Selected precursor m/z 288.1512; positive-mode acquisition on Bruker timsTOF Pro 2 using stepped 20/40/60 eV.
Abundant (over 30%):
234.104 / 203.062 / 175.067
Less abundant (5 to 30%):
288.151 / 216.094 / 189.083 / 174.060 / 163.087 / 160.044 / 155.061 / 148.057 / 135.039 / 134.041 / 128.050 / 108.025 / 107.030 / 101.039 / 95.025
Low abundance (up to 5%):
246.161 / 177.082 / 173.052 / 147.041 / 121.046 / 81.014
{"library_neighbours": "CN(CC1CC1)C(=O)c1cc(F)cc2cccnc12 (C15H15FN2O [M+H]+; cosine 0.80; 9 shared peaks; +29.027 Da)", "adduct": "[M+H]+", "formula": "C16H18FN3O", "rdbe": "9", "smiles": "Cc1nc2cc(F)cc(C(=O)N(C)CC3CC3)c2nc1C"}
